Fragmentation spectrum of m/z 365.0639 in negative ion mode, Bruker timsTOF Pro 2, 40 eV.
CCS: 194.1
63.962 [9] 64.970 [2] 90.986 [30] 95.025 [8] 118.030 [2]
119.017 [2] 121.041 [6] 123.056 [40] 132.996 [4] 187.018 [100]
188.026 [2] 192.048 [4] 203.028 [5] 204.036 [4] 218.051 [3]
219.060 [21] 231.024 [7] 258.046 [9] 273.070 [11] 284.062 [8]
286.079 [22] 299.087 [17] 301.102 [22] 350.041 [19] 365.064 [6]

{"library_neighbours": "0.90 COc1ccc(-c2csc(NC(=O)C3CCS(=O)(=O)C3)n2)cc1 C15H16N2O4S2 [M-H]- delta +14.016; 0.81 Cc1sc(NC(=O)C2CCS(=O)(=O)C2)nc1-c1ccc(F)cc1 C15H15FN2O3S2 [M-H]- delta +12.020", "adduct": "[M-H]-", "neutral_mass": "366.0708", "formula": "C16H18N2O4S2", "neutral_losses": "CH3 (a methyl radical) to 350.041, O2S (sulfur dioxide) to 301.102", "smiles": "COc1ccc(-c2nc(NC(=O)C3CCS(=O)(=O)C3)sc2C)cc1", "name": "N-[4-(4-methoxyphenyl)-5-methyl-1,3-thiazol-2-yl]-1,1-dioxo-1lambda6-thiolane-3-carboxamide"}
